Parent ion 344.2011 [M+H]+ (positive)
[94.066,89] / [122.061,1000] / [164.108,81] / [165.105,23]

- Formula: C16H29N3O3S
- Annotate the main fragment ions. 164.108 C10H14NO+; 122.061 C7H8NO+; 94.066 C6H8N+
- Functional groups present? amide, sulfonamide
- Identified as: N-[2-(diethylsulfamoyl)ethyl]-2,5-dimethyl-1-(propan-2-yl)-1H-pyrrole-3-carboxamide
- Molecular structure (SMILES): CCN(CC)S(=O)(=O)CCNC(=O)c1cc(C)n(C(C)C)c1C
- Which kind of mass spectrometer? Bruker timsTOF Pro 2
- Energy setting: 60 eV
- CCS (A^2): 185.5
